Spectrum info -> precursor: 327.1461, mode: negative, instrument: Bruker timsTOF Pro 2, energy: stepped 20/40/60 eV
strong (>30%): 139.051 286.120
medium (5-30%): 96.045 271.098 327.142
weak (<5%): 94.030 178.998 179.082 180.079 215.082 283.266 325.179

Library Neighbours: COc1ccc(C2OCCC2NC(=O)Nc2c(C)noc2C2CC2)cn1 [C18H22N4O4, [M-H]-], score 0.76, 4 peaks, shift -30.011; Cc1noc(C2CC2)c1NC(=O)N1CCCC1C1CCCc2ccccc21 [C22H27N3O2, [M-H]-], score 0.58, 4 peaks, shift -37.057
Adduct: [M-H]-
Formula: C17H20N4O3
Fragments: 286.120 C15H16N3O3-; 180.079 C8H10N3O2-; 179.082 C9H11N2O2-; 139.051 C6H7N2O2-; 96.045 C5H6NO-; 94.030 C5H4NO-
Smiles: Cc1noc(C2CC2)c1NC(=O)NC1CCOC1c1ccncc1
